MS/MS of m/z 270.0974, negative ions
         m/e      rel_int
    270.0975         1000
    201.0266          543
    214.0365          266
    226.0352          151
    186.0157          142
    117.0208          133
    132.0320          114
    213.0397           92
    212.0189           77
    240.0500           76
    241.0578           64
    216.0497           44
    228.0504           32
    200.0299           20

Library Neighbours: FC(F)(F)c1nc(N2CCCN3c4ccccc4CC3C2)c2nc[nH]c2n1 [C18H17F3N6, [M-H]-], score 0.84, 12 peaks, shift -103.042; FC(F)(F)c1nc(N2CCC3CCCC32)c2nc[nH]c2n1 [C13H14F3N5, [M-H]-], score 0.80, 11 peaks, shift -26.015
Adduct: [M-H]-
Candidate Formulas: C11H12F3N5 (+0.7 ppm), C10H19F2NO3S (-2.6 ppm), C8H13F4N5O (-3.5 ppm), C13H15F2NO3 (+9.9 ppm); 19 CHNOPSFCl formulas within 10 ppm
Formula: C11H12F3N5
Rdbe: 7
Smiles: FC(F)(F)c1nc(N2CCCCC2)c2[nH]cnc2n1
Name: 6-(piperidin-1-yl)-2-(trifluoromethyl)-9H-purine
Instrument: Bruker timsTOF Pro 2
Collision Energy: 40 eV
Ccs: 154.9
